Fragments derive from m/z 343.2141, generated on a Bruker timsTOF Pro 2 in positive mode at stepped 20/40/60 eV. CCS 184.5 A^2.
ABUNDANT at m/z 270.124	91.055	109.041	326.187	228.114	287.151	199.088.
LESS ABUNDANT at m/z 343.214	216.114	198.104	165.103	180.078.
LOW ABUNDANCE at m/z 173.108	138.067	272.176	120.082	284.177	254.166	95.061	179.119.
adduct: [M+H]+
formula: C19H26N4O2
smiles: Cc1cc(C(=O)N(CCC(N)=O)Cc2ccccc2)nn1C(C)(C)C
